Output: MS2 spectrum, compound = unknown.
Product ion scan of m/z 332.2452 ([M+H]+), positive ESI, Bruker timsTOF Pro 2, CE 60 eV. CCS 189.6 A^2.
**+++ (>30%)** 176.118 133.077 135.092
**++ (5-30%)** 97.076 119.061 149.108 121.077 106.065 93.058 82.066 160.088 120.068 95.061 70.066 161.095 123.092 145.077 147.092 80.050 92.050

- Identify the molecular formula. C18H29N5O
- Elucidated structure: C1CN(C)CCN1c1cccc(C(=O)NCC(C2CC2)N(C)C)n1
